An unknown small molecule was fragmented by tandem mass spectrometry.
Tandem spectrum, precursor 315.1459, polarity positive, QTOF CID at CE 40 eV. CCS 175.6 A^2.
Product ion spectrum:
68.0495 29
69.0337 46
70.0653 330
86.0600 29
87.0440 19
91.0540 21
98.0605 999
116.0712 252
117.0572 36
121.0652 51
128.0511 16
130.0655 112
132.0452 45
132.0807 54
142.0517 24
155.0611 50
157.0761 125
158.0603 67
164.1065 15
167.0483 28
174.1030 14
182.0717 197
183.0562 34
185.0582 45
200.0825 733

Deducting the [M+H]+ adduct from the precursor gives 315.1459 - 1.0073 = 314.1386 Da.
The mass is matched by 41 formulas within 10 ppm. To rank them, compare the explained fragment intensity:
C16H18N4O3 +2.3 ppm, 100%
C9H15FN10O2 +7.2 ppm, 99%
C10H19N8O2P +5.6 ppm, 97%
Tie-break: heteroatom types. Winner C16H18N4O3 (+2.3 ppm, RDBE 10); runner-up C9H15FN10O2 needs more element kinds.
Proposed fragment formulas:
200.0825 C11H10N3O+, loss of C5H9NO2
183.0562 C11H7N2O+, loss of C5H12N2O2
182.0717 C11H8N3+, loss of C5H11NO3
157.0761 C10H9N2+, loss of C6H10N2O3
155.0611 C10H7N2+, loss of C6H12N2O3
116.0712 C5H10NO2+, loss of C11H9N3O
98.0605 C5H8NO+, loss of C11H11N3O2
70.0653 C4H8N+, loss of C12H11N3O3; pyrrolinium (proline/pyrrolidine immonium)
69.0337 C4H5O+, loss of C12H14N4O2
Our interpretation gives 1-[(1-methyl-4-phenyl-1H-pyrazol-3-yl)carbamoyl]pyrrolidine-3-carboxylic acid (C16H18N4O3): Cn1cc(-c2ccccc2)c(NC(=O)N2CCC(C(=O)O)C2)n1
